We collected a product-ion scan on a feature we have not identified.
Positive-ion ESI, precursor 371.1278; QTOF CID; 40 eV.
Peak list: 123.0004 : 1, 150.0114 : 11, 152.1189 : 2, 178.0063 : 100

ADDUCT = [M+H]+
FORMULA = C19H19ClN4O2
SMILES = Cc1onc(-c2ccccc2Cl)c1C(=O)Nc1cc(C2CCCC2)[nH]n1
